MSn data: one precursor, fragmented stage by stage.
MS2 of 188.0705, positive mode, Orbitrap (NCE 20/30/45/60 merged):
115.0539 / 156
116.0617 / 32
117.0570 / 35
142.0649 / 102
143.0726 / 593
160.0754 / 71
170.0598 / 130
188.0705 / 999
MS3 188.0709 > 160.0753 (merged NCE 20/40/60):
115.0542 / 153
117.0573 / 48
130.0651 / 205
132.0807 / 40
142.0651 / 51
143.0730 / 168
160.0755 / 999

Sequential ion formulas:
C11H10NO2+ -(CO)-> C10H10NO+
ADDUCT: [M+H]+
FORMULA: C11H9NO2
SMILES: n1cc(CC(=O)O)cc2ccccc12
NAME: 2-(QUINOLIN-3-YL)ACETIC ACID
